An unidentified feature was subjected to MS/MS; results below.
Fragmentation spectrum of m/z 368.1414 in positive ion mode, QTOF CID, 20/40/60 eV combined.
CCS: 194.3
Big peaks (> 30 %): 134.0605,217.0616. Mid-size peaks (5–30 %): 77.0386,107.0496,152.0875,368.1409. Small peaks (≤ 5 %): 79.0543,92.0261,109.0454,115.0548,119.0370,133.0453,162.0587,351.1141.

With [M+H]+ as the ion type, we get M = 368.1414 - 1.0073 = 367.1341.
Candidates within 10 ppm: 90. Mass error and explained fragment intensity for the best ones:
C17H19F2N3O4 -0.7 ppm, 100%
C20H18FN3O3 +2.5 ppm, 100%
C18H15F2N7 -4.3 ppm, 100%
C20H18FN3O3 and C18H15F2N7 tie on the fragments. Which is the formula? C20H18FN3O3 (+2.5 ppm, RDBE 13).
Top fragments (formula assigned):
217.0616 C11H9N2O3+, loss of C9H10FN
152.0875 C9H11FN+, loss of C11H8N2O3
115.0548 C9H7+, loss of C11H12FN3O3
107.0496 C7H7O+, loss of C13H12FN3O2
77.0386 C6H5+, loss of C14H14FN3O3; phenyl
Final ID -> COc1ccc(-n2cc(O)c(C(=O)NC3(c4cccc(F)c4)CC3)n2)cc1 | C20H18FN3O3
